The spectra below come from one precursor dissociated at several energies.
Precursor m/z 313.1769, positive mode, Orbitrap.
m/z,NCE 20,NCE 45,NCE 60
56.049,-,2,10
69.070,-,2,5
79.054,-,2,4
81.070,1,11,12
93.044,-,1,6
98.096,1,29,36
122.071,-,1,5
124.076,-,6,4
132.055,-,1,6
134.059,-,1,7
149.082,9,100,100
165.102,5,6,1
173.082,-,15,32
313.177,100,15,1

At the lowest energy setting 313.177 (C16H21N6O+) is the base peak; at the highest, 149.082 (C7H9N4+) is.
What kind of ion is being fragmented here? [M+H]+. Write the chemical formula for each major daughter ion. 173.082 C9H9N4+; 149.082 C7H9N4+; 98.096 C6H12N+; 81.070 C6H9+; 56.049 C3H6N+. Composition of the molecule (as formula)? C16H20N6O. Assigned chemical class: N-acylpiperidines. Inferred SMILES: CC1CCN(C(=O)CC#N)CC1N(C)c1ncnc2[nH]ccc12. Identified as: Tofacitinib.
